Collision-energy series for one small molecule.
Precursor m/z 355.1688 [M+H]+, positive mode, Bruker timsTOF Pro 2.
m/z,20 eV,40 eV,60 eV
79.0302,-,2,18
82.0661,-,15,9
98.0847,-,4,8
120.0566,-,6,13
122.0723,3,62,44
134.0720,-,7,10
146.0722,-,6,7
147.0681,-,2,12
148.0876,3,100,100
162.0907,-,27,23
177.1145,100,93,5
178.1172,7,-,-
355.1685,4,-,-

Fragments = 82.0661 C5H8N+
Formula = C18H19FN6O
Smiles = Cc1cc(-c2noc(CN3CCN(c4cnccn4)CC3)n2)ccc1F
